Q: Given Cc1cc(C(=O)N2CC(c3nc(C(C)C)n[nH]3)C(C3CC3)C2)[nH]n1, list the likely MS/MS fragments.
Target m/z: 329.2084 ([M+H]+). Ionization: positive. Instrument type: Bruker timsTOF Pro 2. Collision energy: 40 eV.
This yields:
mass/charge,Abundance,annotation
109.0402,1.00,C5H5N2O+
110.0973,0.05,C7H12N+
112.0875,0.09,C5H10N3+
138.1032,0.04,C7H12N3+
150.1032,0.06,C8H12N3+
192.1505,0.46,C11H18N3+
204.1507,0.07,C12H18N3+
221.1769,0.36,C12H21N4+
CCS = 182.3
